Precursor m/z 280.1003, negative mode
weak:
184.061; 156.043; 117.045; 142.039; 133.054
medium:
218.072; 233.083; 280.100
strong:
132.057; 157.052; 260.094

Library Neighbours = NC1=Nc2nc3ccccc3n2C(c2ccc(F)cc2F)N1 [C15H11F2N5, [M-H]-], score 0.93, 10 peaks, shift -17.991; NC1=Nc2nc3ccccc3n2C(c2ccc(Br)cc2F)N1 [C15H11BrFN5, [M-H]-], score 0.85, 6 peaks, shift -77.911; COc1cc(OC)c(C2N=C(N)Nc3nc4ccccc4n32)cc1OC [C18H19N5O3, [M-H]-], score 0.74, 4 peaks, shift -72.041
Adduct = [M-H]-
Candidate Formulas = C15H12FN5 (-0.3 ppm), C11H17F2NO5 (+0.3 ppm), C10H21ClN3O2P (+5.6 ppm), C11H20FNO4S (-7.6 ppm); 23 CHNOPSFCl formulas within 10 ppm
Formula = C15H12FN5
Smiles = NC1=Nc2nc3ccccc3n2C(c2ccccc2F)N1
Name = 13-(2-fluorophenyl)-1,8,10,12-tetraazatricyclo[7.4.0.0,2,7]trideca-2,4,6,8,10-pentaen-11-amine
Instrument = Bruker timsTOF Pro 2
Collision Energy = 20/40/60 eV combined
Ccs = 161.8
